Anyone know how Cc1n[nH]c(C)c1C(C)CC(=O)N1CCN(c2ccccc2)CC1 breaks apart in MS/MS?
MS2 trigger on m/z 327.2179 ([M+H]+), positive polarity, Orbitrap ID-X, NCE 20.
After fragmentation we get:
  105.0699(0.10) "C8H9+"
  123.0916(0.72) "C7H11N2+"
  152.0818(0.33)
  163.1230(0.82) "C10H15N2+"
  165.1022(0.06) "C9H13N2O+"
  176.1437(0.13)
  327.2181(1.00) "C19H27N4O+"
